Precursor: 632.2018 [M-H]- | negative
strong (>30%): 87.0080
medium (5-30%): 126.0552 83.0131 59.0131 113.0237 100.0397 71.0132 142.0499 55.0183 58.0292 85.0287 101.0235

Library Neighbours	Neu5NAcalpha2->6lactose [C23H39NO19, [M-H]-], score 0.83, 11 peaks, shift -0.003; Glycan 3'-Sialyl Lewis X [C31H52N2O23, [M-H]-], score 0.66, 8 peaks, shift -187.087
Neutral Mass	633.2116
Formula	C23H39NO19
Groups	carboxylic acid, amide, aldehyde, alcohol
Smiles	CC(=O)NC1C(O)CC(OC2C(O)C(CO)OC(OC(C(O)CO)C(O)C(O)C=O)C2O)(C(=O)O)OC1C(O)C(O)CO
Name	3'-Sialyllactose
Instrument	Orbitrap ID-X
Collision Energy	NCE 60%
